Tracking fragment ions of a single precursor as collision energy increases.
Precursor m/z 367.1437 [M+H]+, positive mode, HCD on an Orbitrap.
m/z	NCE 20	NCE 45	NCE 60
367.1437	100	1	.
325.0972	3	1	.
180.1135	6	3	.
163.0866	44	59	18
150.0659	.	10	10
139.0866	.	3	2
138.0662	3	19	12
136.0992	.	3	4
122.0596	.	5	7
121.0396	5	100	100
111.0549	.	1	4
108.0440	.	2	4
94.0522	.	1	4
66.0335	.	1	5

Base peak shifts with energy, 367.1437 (C16H23N4O4S+) first, then 121.0396 (C6H5N2O+) at the top of the ramp.
{"fragments": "163.0866 C9H11N2O+, 121.0396 C6H5N2O+", "formula": "C16H22N4O4S", "smiles": "CC(C)Nc1ccc(C(=O)N2CC3(C2)C(C(N)=O)CCS3(=O)=O)cn1"}
